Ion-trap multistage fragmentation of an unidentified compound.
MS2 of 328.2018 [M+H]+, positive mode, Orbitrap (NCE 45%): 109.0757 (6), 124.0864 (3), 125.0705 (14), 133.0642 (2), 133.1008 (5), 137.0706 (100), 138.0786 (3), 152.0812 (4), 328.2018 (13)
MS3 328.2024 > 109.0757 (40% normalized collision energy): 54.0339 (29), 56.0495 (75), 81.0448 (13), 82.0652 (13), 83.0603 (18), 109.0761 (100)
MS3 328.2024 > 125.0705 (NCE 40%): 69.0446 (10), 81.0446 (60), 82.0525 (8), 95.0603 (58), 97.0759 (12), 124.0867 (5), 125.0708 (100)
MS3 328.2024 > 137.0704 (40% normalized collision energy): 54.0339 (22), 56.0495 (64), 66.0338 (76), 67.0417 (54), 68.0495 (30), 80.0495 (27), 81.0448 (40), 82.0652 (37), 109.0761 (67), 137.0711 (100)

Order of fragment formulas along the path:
C19H26N3O2+ -(C13H17NO2)-> C6H9N2+
C19H26N3O2+ -(C13H17NO)-> C6H9N2O+
C19H26N3O2+ -(C12H17NO)-> C7H9N2O+
Empirical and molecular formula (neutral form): C19H25N3O2. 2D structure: CC(C)c1ccc(CCC(=O)NCc2cnc3n2CCOC3)cc1. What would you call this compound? N-({5H,6H,8H-imidazo[2,1-c][1,4]oxazin-3-yl}methyl)-3-[4-(propan-2-yl)phenyl]propanamide.
